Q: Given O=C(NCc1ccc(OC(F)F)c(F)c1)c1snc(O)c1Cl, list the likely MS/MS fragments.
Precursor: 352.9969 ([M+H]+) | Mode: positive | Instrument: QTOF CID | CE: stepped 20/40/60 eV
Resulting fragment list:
INTENSE (above 30% of base peak): 125.0401 [C7H6FO+], 175.0369 [C8H6F3O+]. MODERATE (5-30%): 161.9415 [C4HClNO2S+], 77.0392. FAINT (below 5%): 105.0338 [C7H5O+], 352.9973 [C12H9ClF3N2O3S+], 135.9621 [C3H3ClNOS+], 190.9680 [C5H4ClN2O2S+].
Collision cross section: 250.9
